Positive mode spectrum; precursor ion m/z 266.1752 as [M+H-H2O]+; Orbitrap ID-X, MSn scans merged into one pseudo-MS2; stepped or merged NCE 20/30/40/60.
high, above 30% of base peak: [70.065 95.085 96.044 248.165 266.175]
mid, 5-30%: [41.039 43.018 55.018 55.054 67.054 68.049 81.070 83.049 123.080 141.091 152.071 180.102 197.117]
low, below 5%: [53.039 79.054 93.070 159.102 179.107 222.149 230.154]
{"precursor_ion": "C15H24NO3+", "fragments": "248.165 C15H22NO2+, 96.044 C5H6NO+, 95.085 C7H11+, 70.065 C4H8N+, 67.054 C5H7+", "neutral_losses": "H2O (water) to 248.165", "formula": "C15H25NO4", "rdbe": "4", "smiles": "CC(C(=O)CCCCC(O)C(C)O)C(=O)N1C=CCC1"}
